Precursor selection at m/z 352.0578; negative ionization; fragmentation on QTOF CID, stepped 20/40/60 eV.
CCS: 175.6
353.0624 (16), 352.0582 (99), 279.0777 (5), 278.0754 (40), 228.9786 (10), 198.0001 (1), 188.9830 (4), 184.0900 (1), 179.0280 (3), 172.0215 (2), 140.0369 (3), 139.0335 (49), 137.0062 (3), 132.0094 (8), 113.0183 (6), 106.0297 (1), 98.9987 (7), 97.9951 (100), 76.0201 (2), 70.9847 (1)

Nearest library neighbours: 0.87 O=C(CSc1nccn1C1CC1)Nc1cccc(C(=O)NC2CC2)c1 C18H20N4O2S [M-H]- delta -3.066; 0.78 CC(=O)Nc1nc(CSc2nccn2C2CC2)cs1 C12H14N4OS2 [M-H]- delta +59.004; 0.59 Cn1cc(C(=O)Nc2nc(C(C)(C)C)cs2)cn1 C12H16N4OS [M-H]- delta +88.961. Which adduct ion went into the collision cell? [M-H]-. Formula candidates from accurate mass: C7H15ClF3N7O2S (+0.6 ppm), C10H11N9O4S (-1.1 ppm), C15H13F2N3O3S (+1.4 ppm), C7H21Cl2N7OS2 (+7.0 ppm), C13H21FNO3PS2 (-9.6 ppm); 123 CHNOPSFCl formulas within 10 ppm. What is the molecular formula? C15H13F2N3O3S. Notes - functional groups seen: amide, thioether, benzene ring, imidazole. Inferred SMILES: C1(n2ccnc2SCC(=O)Nc2ccc3c(c2)OC(F)(F)O3)CC1.
